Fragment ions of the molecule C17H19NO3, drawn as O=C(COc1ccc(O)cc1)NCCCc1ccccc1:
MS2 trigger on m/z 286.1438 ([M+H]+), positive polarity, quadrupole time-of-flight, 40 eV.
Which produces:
Mass | int | ion
123.044 | 76 | C7H7O2+
117.070 | 100 | C9H9+
110.036 | 43 | C6H6O2+
105.070 | 35 | C8H9+
95.050 | 56 | C6H7O+
93.034 | 53 | C6H5O+
91.055 | 99 | C7H7+
73.053 | 23 | C3H7NO+
